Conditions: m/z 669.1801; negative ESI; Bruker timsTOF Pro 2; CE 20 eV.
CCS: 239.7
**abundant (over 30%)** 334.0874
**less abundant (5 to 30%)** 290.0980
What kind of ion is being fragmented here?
[2M-H]-
Determine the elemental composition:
C15H17N3O4S
Precursor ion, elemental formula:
C30H33N6O8S2-
